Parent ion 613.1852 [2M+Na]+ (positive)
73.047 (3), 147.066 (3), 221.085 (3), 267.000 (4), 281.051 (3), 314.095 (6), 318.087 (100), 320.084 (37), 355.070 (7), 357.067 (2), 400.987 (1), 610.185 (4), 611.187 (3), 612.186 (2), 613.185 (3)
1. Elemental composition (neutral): C15H18ClNO3
2. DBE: 7
3. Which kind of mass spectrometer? Bruker timsTOF Pro 2
4. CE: 20/40/60 eV combined
5. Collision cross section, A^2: 230.4
